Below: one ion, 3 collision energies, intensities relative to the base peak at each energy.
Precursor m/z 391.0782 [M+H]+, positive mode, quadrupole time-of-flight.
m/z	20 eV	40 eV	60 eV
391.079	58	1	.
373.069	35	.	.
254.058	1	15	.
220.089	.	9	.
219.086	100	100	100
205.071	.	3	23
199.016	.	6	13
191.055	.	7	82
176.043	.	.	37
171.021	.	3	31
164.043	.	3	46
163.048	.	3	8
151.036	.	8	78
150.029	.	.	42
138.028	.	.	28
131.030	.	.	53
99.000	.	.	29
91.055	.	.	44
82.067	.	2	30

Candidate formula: C15H14ClF3N4O3. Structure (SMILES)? c1(OCCN2CCn3c(nnc3C(F)(F)F)C2)ccc(C(=O)O)cc1Cl.
